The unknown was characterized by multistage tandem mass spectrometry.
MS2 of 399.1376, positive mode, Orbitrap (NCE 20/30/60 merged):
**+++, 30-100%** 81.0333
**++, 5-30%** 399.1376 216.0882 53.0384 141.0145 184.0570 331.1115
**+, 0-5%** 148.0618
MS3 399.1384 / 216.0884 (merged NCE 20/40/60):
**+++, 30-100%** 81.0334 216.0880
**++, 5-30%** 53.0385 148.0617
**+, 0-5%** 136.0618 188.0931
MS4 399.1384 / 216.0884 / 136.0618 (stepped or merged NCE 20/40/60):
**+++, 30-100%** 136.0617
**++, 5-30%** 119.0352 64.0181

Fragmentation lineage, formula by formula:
C19H17F2N6O2+, minus C9H7F2NO gives C10H10N5O+, minus C5H4O gives C5H6N5+
{"adduct": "[M+H]+", "formula": "C19H16F2N6O2", "smiles": "O=C(NCCn1ncc2c(NCc3ccco3)ncnc21)c1ccc(F)cc1F", "name": "2,4-difluoro-N-(2-(4-((furan-2-ylmethyl)amino)-1H-pyrazolo(3,4-d)pyrimidin-1-yl)ethyl)benzamide"}
